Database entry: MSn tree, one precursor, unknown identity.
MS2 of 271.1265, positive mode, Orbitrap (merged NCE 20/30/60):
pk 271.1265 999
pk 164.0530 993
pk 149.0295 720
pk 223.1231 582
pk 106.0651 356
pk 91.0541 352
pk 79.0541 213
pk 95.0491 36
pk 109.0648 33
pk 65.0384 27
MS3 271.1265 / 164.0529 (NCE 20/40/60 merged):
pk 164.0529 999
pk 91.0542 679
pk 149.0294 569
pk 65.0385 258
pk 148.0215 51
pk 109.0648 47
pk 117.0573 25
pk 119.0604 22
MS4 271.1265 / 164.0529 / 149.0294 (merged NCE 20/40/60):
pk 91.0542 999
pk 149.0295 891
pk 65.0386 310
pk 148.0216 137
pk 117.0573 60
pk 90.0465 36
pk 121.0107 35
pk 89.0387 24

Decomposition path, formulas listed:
C16H19N2S+, minus C7H9N gives C9H10NS+, minus CH3 gives C8H7NS+
ADDUCT	[M+H]+
FORMULA	C16H18N2S
SMILES	CSC(=Nc1ccc(C)cc1)Nc1ccc(C)cc1
